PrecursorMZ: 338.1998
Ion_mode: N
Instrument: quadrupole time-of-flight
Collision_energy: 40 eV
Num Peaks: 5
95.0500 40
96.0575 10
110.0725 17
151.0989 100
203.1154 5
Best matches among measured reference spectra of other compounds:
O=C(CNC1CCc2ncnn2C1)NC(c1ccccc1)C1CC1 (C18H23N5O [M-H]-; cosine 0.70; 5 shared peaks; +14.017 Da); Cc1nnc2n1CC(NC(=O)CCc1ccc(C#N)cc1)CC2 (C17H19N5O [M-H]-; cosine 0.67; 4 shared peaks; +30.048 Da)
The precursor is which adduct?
[M-H]-
State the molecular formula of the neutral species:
C19H25N5O
Which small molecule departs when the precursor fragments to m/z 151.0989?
C12H13NO
Present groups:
urea, benzene ring
Structural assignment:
C1(C)(CNC(=O)NC2CCc3nc(C)nn3C2)Cc2ccccc2C1
Name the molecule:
1-[(2-methyl-2,3-dihydro-1H-inden-2-yl)methyl]-3-{2-methyl-5H,6H,7H,8H-[1,2,4]triazolo[1,5-a]pyridin-6-yl}urea
